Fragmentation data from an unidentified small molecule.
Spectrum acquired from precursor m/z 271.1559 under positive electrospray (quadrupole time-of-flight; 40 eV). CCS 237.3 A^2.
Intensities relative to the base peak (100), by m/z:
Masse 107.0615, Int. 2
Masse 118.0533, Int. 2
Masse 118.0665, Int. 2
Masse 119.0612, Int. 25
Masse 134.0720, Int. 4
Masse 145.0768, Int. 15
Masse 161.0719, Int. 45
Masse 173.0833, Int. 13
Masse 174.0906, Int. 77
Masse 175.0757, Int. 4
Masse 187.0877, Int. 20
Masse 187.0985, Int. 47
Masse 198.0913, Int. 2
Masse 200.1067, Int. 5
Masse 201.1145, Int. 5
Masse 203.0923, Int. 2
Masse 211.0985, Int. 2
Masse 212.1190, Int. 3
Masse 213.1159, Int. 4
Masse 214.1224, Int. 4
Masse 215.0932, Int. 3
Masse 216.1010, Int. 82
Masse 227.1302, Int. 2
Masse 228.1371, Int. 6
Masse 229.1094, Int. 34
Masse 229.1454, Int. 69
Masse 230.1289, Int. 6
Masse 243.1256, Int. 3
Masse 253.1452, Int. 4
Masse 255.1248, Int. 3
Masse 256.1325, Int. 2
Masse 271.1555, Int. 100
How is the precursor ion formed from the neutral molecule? [M+H]+. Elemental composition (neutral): C15H18N4O. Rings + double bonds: 9. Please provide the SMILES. CC(=O)Nc1cccc(-c2nnc3n2CCCCC3)c1.
